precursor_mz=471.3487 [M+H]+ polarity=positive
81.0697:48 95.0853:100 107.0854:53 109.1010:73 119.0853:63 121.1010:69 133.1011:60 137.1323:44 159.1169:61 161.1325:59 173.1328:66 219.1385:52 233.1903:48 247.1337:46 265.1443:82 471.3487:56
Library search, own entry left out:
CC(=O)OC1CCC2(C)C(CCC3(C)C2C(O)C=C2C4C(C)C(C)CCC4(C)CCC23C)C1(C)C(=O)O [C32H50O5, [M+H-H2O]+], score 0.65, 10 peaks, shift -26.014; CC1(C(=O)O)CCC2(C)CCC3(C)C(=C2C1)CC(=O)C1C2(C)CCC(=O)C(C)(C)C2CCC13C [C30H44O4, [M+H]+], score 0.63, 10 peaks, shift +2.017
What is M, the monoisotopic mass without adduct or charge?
470.3396
Deduce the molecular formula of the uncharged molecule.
C30H46O4
MS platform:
Orbitrap ID-X
Energy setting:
45% (normalized)
